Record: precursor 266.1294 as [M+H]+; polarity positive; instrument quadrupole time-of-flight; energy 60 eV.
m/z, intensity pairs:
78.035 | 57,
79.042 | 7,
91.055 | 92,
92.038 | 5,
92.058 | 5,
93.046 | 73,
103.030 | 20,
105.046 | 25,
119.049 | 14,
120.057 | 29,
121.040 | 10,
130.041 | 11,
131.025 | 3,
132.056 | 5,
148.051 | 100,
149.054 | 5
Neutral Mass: 265.1215
Precursor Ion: C16H16N3O+
Fragments: 148.051 C7H6N3O+; 132.056 C7H6N3+; 130.041 C7H4N3+; 120.057 C6H6N3+; 91.055 C7H7+
Diagnostic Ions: 91.055 = benzyl/tropylium
Formula: C16H15N3O
Rdbe: 11
Groups: benzene ring, pyridine, pyrimidine
Smiles: O=c1c2ccncc2ncn1CCCc1ccccc1
